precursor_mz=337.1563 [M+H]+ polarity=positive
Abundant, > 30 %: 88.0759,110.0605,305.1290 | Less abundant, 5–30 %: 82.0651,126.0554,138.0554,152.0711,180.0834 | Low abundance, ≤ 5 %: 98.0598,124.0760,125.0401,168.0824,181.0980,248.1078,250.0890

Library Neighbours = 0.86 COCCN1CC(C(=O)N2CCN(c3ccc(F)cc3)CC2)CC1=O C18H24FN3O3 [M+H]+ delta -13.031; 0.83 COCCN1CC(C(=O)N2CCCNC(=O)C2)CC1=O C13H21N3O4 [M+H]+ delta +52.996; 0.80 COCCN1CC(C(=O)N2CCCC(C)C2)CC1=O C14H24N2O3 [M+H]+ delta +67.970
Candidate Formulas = C17H21FN2O4 (+1.5 ppm), C13H25F4O3P (+3.8 ppm), C11H23F3N2O6 (-5.3 ppm), C15H20F4N2O2 (+8.7 ppm), C15H29ClN2S2 (+8.8 ppm); 49 CHNOPSFCl formulas within 10 ppm
Formula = C17H21FN2O4
Fragments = 305.1290 C16H18FN2O3+; 110.0605 C6H8NO+; 88.0759 C4H10NO+
Groups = amide, lactam, methoxy, benzene ring, aryl fluoride
Name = 4-(9-fluoro-2,3,4,5-tetrahydro-1,4-benzoxazepine-4-carbonyl)-1-(2-methoxyethyl)pyrrolidin-2-one
Smiles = COCCN1CC(C(=O)N2CCOc3c(F)cccc3C2)CC1=O
Instrument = Bruker timsTOF Pro 2
Collision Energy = 40 eV
Ccs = 169.7
